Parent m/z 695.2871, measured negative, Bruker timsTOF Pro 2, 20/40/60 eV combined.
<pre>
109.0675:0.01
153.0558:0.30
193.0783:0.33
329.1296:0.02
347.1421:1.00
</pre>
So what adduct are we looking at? [2M-H]-. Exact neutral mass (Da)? 348.1485. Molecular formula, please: C18H21FN2O4. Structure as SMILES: O=C(CC1(C(=O)O)CCCC1)Nc1cc(N2CCCC2=O)ccc1F.
